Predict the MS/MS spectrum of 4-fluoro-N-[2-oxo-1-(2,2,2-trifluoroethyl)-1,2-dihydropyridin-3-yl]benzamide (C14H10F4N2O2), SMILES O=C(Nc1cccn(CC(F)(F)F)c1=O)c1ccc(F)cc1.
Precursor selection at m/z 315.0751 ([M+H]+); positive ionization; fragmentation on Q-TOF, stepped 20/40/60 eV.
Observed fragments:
m/z = 74.0158 | I = 3
m/z = 75.0237 | I = 6
m/z = 95.0295 | I = 42 | label = C6H4F+
m/z = 123.0248 | I = 100
m/z = 297.0651 | I = 16 | label = C14H9F4N2O+
m/z = 315.0753 | I = 4 | label = C14H11F4N2O2+
